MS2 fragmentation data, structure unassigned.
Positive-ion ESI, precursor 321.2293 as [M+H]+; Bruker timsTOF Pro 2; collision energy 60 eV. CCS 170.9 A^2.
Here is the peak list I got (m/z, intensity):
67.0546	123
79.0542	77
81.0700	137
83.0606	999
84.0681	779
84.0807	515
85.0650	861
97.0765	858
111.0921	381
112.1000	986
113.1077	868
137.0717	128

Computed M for [M+H]+: 321.2293 - 1.0073 = 320.2220
Mass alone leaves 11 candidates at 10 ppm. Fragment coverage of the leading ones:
C10H28N10S +0.3 ppm, 98%
C17H28N4O2 +2.5 ppm, 100%
C12H29ClN8 +5.2 ppm, 99%
best_formula=C17H28N4O2 ppm_error=+2.5 rdbe=6
Going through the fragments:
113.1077 C6H13N2+, loss of C11H16N2O2
112.1000 C6H12N2+, loss of C11H17N2O2
111.0921 C6H11N2+, loss of C11H18N2O2
97.0765 C5H9N2+, loss of C12H20N2O2
85.0650 C5H9O+, loss of C12H20N4O
84.0807 C5H10N+, loss of C12H19N3O2
84.0681 C4H8N2+, loss of C13H21N2O2
83.0606 C4H7N2+, loss of C13H22N2O2
81.0700 C6H9+, loss of C11H20N4O2
Identified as CCN1CCN(C(=O)CC2CCCCO2)CC1c1nccn1C (molecular formula C17H28N4O2).
